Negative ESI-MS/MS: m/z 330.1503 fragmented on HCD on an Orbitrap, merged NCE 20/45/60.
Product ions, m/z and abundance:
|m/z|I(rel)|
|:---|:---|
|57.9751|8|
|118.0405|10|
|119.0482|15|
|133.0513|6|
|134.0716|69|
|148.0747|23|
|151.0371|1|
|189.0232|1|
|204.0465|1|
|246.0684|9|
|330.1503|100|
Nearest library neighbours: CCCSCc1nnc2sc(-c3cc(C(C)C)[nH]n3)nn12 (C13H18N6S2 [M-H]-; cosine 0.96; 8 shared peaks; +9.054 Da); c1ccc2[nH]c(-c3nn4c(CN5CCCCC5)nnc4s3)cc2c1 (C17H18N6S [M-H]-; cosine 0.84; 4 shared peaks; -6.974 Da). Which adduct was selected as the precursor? [M-H]-. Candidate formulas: C15H21N7S (-1.0 ppm), C9H20F3N7O3 (-1.2 ppm), C16H27Cl2N3 (-1.9 ppm), C12H19F2N7O2 (+2.3 ppm), C11H24ClF2N5O2 (-3.3 ppm); 22 CHNOPSFCl formulas within 5 ppm. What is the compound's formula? C15H21N7S. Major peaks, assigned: 246.0684 C10H10N6S-. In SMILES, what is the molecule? CC(C)c1cc(-c2nn3c(CN4CCCCC4)nnc3s2)n[nH]1.
